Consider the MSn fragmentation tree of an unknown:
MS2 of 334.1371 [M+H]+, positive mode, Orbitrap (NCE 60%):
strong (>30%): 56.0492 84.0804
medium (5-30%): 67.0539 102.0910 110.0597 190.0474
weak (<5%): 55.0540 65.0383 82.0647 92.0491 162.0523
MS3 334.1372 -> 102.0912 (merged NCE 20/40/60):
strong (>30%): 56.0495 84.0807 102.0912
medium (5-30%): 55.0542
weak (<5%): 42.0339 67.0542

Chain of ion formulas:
C14H19F3N3O3+ -(C9H7F3N2O2)-> C5H12NO+
- Proposed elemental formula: C14H18F3N3O3
- What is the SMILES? O=C(NCc1cccnc1OCC(F)(F)F)N1CCCC(O)C1
